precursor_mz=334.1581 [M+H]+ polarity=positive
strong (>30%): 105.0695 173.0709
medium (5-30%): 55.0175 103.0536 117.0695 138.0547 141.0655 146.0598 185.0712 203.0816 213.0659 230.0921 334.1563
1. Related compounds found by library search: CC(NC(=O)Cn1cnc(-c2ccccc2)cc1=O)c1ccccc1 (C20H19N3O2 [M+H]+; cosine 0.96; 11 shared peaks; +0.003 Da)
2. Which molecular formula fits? C17H23N3O2S
3. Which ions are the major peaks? 185.0712 C11H9N2O+; 173.0709 C10H9N2O+; 141.0655 C6H9N2O2+; 138.0547 C7H8NO2+; 55.0175 C3H3O+
4. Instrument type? Orbitrap ID-X
5. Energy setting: 45% (normalized)
